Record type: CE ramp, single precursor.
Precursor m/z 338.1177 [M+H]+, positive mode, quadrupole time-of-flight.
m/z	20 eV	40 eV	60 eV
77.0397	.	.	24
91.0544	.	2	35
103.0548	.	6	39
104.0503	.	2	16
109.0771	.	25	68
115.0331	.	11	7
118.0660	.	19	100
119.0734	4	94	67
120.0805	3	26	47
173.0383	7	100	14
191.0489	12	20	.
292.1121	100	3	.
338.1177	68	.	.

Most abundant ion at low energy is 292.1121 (C14H18N3O2S+); at high energy it is 118.0660 (C8H8N+).
Question: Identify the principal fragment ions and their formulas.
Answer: 292.1121 C14H18N3O2S+, 120.0805 C8H10N+, 119.0734 C8H9N+, 118.0660 C8H8N+, 115.0331 C4H7N2S+, 109.0771 C6H9N2+, 103.0548 C8H7+, 91.0544 C7H7+
Question: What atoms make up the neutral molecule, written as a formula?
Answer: C15H19N3O4S
Question: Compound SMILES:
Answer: CCn1cc(S(=O)(=O)NC(Cc2ccccc2)C(=O)O)nc1C
